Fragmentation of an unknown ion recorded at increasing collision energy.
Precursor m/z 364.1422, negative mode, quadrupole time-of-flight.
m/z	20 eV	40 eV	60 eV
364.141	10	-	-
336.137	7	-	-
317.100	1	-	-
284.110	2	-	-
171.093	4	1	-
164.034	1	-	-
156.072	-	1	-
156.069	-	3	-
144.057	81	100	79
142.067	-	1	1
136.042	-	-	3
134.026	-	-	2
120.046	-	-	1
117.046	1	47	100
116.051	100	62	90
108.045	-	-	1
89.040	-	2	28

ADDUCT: [M-H]-
FRAGMENTS: 144.057 C8H6N3-; 117.046 C7H5N2-
FORMULA: C19H19N5O3
SMILES: C(C)(NC(=O)c1ccoc1)C(=O)N1CC(n2cc(-c3ccccc3)nn2)C1
